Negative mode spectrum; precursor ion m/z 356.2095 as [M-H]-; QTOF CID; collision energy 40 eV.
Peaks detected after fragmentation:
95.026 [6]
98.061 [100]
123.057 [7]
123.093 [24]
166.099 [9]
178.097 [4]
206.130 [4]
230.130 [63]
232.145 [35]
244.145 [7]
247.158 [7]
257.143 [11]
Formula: C19H27N5O2
Rdbe: 9
Smiles: CC(C)(C)c1cc(C(=O)N2CCCCC2c2nnc(C3CCC3)o2)[nH]n1
Name: 1-(3-tert-butyl-1H-pyrazole-5-carbonyl)-2-(5-cyclobutyl-1,3,4-oxadiazol-2-yl)piperidine
